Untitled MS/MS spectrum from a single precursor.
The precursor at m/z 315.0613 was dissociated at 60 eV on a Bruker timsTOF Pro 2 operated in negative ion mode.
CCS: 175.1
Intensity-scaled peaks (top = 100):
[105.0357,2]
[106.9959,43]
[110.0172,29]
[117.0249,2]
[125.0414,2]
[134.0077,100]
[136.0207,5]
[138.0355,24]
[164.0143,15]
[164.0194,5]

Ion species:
[M-H]-
Identify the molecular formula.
C16H13FN2O2S
Structure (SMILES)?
COc1cc(F)cc(CNC(=O)c2ccc3ncsc3c2)c1
